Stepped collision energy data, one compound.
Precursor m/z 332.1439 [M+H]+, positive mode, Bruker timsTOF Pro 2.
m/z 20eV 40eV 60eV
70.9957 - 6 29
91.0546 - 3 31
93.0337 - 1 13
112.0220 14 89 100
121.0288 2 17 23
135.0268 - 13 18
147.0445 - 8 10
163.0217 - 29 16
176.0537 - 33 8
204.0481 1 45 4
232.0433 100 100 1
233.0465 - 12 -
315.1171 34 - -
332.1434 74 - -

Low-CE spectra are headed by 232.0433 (C12H10NO2S+); high-CE spectra are headed by 112.0220 (C5H6NS+).
{"formula": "C17H21N3O2S", "smiles": "Cc1nc(COc2cccc(C(=O)N3CCCC(N)C3)c2)cs1"}
